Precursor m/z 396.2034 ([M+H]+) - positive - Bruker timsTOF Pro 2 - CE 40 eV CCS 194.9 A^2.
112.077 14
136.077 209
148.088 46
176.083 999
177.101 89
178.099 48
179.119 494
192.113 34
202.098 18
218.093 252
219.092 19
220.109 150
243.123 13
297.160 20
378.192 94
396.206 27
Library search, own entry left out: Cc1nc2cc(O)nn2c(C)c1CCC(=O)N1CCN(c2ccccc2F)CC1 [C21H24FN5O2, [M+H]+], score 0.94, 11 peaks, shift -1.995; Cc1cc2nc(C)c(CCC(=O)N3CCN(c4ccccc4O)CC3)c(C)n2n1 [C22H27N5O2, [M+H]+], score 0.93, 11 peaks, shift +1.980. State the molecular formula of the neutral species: C21H25N5O3. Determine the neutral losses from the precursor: H2O (water) to 378.192. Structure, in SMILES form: Cc1nc2cc(O)nn2c(C)c1CCC(=O)N1CCN(c2ccccc2O)CC1.
